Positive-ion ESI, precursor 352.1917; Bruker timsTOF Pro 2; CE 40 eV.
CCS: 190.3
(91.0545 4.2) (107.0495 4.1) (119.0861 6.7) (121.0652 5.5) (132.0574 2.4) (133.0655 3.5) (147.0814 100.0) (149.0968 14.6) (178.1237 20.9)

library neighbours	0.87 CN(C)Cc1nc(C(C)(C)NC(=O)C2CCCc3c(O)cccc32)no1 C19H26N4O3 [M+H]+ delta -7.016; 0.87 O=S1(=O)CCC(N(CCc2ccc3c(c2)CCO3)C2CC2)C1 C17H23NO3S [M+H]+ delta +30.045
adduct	[M+H]+
neutral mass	351.1834
candidate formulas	C14H27ClFN5O2 (+2.0 ppm), C22H25NO3 (+2.8 ppm), C15H30FN3OS2 (+8.5 ppm); 37 CHNOPSFCl formulas within 10 ppm
formula	C22H25NO3
precursor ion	C22H26NO3+
name	5-(7-ethoxy-1,2,3,4-tetrahydroisoquinoline-2-carbonyl)-5,6,7,8-tetrahydronaphthalen-1-ol
smiles	CCOc1ccc2c(c1)CN(C(=O)C1CCCc3c(O)cccc31)CC2
